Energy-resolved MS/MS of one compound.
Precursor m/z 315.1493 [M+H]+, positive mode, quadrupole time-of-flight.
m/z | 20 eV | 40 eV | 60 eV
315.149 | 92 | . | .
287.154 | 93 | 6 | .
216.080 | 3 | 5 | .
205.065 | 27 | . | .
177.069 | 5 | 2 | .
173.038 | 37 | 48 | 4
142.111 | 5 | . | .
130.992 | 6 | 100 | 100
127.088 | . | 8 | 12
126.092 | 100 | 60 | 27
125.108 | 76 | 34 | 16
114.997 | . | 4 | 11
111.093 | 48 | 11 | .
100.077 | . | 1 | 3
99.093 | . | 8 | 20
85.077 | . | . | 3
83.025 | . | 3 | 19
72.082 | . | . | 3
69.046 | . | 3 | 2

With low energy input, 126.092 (C7H12NO+) is the prominent product ion; with high energy input, 130.992 (C3H3N2O2S+) is.
FRAGMENTS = 287.154 C12H23N4O2S+, 205.065 C7H13N2O3S+, 173.038 C6H9N2O2S+, 130.992 C3H3N2O2S+, 127.088 C6H11N2O+, 126.092 C7H12NO+, 125.108 C7H13N2+, 114.997 C3H3N2OS+
FORMULA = C13H22N4O3S
SMILES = CC(C)n1cc(S(=O)(=O)N2CCN(C)C(=O)C2(C)C)cn1
